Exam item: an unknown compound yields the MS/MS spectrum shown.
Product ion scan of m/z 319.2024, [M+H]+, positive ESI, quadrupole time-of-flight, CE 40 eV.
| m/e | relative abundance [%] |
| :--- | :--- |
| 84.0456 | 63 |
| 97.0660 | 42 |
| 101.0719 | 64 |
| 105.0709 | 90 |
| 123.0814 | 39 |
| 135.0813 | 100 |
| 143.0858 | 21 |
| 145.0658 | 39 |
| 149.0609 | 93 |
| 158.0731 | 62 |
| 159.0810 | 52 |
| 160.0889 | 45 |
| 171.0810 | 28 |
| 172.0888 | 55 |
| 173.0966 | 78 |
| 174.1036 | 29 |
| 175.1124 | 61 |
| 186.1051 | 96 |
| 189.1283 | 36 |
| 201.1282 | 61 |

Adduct [M+H]+ -> M = 319.2024 - 1.0073 = 318.1951 Da
Only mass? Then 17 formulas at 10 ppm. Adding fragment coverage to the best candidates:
C18H26N2O3 +2.5 ppm, 100%
C11H23FN8O2 +7.3 ppm, 80%
C13H24F2N6O -8.9 ppm, 86%
Formula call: C18H26N2O3 | +2.5 ppm | RDBE 7
What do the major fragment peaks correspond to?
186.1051 C13H14O+, loss of C5H13N2O2
173.0966 C12H13O+, loss of C6H14N2O2
158.0731 C11H10O+, loss of C7H17N2O2
135.0813 C9H11O+, loss of C9H16N2O2
105.0709 C8H9+, loss of C10H18N2O3
101.0719 C4H9N2O+, loss of C14H18O2
84.0456 C4H6NO+, loss of C14H21NO2
Substructure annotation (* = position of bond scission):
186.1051 *CC1(c2cc(C)ccc2*)CCOCC1
173.0966 *c1ccc(C)cc1C1(*)CCOCC1
101.0719 *NC(=O)N1CCC1
84.0456 *C(=O)N1CCC1
On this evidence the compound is N-{[4-(2-methoxy-5-methylphenyl)oxan-4-yl]methyl}azetidine-1-carboxamide (C18H26N2O3), SMILES C1CC(CNC(=O)N2CCC2)(c2cc(C)ccc2OC)CCO1.
